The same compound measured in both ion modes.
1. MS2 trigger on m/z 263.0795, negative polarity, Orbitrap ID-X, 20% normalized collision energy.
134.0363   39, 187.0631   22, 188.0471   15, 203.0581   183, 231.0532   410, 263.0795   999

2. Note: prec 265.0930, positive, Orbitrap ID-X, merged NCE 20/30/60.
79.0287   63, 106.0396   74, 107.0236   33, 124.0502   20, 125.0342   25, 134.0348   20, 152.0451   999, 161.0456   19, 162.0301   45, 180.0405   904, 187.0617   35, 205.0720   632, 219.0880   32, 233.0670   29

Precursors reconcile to 264.0868 from 263.0795 as [M-H]-; 264.0857 from 265.0930 as [M+H]+.
1. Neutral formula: C11H12N4O4
2. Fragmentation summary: from the [M+H]+ precursor, 219.0880 C10H11N4O2+; 205.0720 C9H9N4O2+; 187.0617 C9H7N4O+; 162.0301 C7H4N3O2+; 106.0396 C5H4N3+
3. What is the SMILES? COC(=O)C(C)NC(=O)c1ccc2[nH]c(=O)[nH]c2n1
